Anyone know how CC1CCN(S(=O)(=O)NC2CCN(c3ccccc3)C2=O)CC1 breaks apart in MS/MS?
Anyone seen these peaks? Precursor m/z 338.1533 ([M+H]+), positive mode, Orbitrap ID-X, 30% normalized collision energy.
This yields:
intense (> 30 %) | 100.1116
moderate (5–30 %) | 239.0485, 106.0647
faint (≤ 5 %) | 146.0630, 98.0959, 175.0864
